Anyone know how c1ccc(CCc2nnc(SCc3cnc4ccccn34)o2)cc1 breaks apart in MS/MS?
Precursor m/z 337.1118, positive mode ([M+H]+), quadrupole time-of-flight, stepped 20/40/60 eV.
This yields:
strong (>30%): 131.0613 [C8H7N2+] 337.1127 [C18H17N4OS+]
medium (5-30%): 78.0342 119.0612 [C7H7N2+] 146.0723 157.0768 [C10H9N2+] 249.1390
weak (<5%): 118.0534 [C7H6N2+] 144.0560 156.0690 [C10H8N2+]
